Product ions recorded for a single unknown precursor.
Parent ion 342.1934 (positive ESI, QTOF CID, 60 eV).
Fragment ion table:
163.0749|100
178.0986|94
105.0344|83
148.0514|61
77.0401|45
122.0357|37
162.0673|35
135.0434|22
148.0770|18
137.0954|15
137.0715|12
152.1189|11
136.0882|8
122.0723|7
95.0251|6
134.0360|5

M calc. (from [M+H]+): 342.1934 - 1.0073 = 341.1861 Da
The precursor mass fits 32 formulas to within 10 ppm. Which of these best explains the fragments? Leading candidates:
C15H24FN5O3 -0.6 ppm, 100%
C18H23N5O2 +2.8 ppm, 100%
C13H24ClN9 +5.3 ppm, 100%
Fragment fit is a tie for C18H23N5O2 and C13H24ClN9. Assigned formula C18H23N5O2 (+2.8 ppm, RDBE 10).
Peak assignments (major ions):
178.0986 C9H12N3O+, loss of C9H12N2O
162.0673 C8H8N3O+, loss of C10H16N2O
148.0770 C9H10NO+, loss of C9H14N4O
148.0514 C7H6N3O+, loss of C11H18N2O
122.0357 C5H4N3O+, loss of C13H20N2O
105.0344 C7H5O+, loss of C11H19N5O; benzoyl
77.0401 C6H5+, loss of C12H19N5O2; phenyl
Putative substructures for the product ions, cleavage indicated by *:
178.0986 *C(=O)Nc1cnc(C(C)(C)C)nc1
148.0770 *CCNC(=O)c1ccccc1
122.0357 *C(=O)Nc1cnc(*)nc1
105.0344 *C(=O)c1ccccc1
The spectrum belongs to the C18H23N5O2 compound CC(C)(C)c1ncc(NC(=O)NCCNC(=O)c2ccccc2)cn1.
